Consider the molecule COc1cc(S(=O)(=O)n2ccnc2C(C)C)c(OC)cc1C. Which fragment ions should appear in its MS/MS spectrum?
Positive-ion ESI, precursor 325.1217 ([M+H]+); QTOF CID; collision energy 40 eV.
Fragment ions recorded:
tall: 91.0544 [C7H7+], 121.0652 [C8H9O+], 123.0811 [C8H11O+], 139.0758 [C8H11O2+]
medium: 77.0387 [C6H5+], 93.0698 [C7H9+], 106.0420 [C7H6O+], 108.0573 [C7H8O+]
